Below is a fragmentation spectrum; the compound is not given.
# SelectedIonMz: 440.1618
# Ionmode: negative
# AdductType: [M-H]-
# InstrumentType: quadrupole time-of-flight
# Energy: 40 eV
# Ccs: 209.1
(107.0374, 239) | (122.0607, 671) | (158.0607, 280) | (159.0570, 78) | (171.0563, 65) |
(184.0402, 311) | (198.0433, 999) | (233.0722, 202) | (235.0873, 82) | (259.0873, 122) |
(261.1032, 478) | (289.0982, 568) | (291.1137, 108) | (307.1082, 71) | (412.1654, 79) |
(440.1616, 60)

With [M-H]- as the ion type, we get M = 440.1618 + 1.0073 = 441.1691.
For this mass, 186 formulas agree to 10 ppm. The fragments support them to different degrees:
C26H23N3O4 +0.5 ppm, 98%
C19H23N9O2S -1.1 ppm, 96%
C16H21F2N9O4 +1.4 ppm, 95%
C23H24FN3O5 -2.1 ppm, 98%
Result: C26H23N3O4 (+0.5 ppm, RDBE 17). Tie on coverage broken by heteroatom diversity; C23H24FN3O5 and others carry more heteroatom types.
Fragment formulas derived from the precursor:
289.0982 C18H13N2O2-, loss of C8H9NO2
261.1032 C17H13N2O-, loss of C9H9NO3
198.0433 C11H6N2O2-, loss of C15H16NO2
184.0402 C11H6NO2-, loss of C15H16N2O2
122.0607 C7H8NO-, loss of C19H14N2O3
The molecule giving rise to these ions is COc1cccc(NC(=O)C23CCC(=O)N2c2ccccc2C(=O)N3Cc2ccccc2)c1 (C26H23N3O4).
